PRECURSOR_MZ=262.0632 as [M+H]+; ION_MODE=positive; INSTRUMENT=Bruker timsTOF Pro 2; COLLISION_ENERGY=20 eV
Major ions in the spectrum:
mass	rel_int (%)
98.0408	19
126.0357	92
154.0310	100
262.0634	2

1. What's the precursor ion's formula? C12H9FN3O3+
2. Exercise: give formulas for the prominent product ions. 126.0357 C6H5FNO+, 98.0408 C5H5FN+
3. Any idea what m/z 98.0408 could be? C5H5FN+
4. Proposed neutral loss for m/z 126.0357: C6H4N2O2
5. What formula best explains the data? C12H8FN3O3
6. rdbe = 10
7. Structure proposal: O=c1ccc(F)cn1Cc1nc(-c2ccoc2)no1
